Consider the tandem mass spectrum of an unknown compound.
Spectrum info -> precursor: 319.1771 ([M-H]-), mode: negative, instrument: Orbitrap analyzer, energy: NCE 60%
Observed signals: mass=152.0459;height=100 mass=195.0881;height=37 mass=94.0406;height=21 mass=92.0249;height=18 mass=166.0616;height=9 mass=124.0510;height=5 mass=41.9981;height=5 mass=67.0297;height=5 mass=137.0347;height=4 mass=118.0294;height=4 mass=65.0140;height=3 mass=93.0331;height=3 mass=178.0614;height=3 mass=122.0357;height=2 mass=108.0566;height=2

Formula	C16H24N4O3
Groups	ester, amide, methoxy, aniline nitrogen, pyrimidine
Smiles	COC(=O)c1nccc(NCCNC(=O)CC2CCCCC2)n1
